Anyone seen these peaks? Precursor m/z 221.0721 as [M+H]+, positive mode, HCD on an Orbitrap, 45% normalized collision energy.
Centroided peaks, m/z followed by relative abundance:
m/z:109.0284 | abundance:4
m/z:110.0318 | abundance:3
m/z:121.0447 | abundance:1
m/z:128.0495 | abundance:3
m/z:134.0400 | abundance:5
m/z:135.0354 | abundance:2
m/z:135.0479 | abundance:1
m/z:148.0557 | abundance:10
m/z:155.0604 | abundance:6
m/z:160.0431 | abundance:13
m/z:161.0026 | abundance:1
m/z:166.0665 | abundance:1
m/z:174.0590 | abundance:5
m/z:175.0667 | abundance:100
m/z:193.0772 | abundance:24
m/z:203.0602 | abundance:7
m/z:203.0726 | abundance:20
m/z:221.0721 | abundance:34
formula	C11H9FN2O2
smiles	Cc1nc2cc(F)cc(C(=O)O)c2nc1C
